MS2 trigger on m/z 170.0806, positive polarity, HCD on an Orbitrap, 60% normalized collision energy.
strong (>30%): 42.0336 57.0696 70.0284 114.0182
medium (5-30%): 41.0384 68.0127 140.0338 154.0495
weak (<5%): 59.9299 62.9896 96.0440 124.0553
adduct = [M+H]+
diagnostic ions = 57.0696 = butyl cation
formula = C8H11NO3
smiles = CC(C)(C)c1ncc(C(=O)O)o1
